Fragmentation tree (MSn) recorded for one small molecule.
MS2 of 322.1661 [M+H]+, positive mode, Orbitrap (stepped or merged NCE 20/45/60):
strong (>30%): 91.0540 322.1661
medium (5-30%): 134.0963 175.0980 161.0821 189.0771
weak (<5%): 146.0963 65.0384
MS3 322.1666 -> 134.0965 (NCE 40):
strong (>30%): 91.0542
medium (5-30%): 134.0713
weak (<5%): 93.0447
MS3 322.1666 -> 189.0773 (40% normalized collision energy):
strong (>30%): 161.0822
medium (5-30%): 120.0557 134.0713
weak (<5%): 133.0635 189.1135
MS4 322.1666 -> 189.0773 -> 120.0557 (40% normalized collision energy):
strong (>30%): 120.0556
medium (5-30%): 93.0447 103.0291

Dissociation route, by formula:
C18H20N5O+ -(C9H8N4O)-> C9H12N+
C18H20N5O+ -(C9H11N)-> C9H9N4O+ -(C3H3NO)-> C6H6N3+
1. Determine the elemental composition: C18H19N5O
2. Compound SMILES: C(c1ccccc1)N1CCN(c2nc3cccnc3n2C)CC1=O
